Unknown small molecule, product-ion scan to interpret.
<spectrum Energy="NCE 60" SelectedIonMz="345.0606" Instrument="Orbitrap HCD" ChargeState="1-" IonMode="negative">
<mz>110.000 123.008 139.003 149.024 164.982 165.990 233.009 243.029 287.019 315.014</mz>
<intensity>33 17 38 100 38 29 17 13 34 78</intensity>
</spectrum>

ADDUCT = [M-H]-
FORMULA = C17H14O8
SMILES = COc1c(O)ccc(O)c1-c1cc(=O)c2c(O)cc(O)c(OC)c2o1
NAME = Ganhuangenin
REPORTED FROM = Scutellaria baicalensis, Scutellaria viscidula and others
